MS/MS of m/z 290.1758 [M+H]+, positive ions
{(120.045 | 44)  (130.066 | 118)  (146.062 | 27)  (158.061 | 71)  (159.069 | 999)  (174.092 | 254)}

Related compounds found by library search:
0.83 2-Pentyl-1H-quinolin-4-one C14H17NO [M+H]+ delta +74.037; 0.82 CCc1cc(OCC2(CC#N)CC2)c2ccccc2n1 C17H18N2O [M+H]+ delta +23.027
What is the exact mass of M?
289.1678
Composition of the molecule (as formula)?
C17H23NO3
Write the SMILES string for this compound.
CCc1cc(OCC(O)COC(C)C)c2ccccc2n1
Instrument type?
Bruker timsTOF Pro 2
CE:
60 eV
CCS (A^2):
173.4
